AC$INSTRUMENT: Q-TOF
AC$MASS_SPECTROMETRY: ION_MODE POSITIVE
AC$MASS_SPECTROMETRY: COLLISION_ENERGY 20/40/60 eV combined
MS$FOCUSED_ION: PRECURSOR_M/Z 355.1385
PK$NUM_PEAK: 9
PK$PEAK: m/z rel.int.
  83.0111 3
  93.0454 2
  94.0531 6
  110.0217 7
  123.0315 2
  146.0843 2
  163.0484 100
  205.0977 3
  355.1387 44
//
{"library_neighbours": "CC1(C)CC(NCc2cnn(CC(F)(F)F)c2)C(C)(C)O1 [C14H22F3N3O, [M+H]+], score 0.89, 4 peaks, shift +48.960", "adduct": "[M+H]+", "formula": "C16H17F3N4O2", "fragments": "163.0484 C6H6F3N2+", "rdbe": "9", "groups": "aniline nitrogen, carbamate, benzene ring, pyrazole, trifluoromethyl", "smiles": "Cc1c(NCc2ccn(CC(F)(F)F)n2)cccc1N1CCOC1=O"}
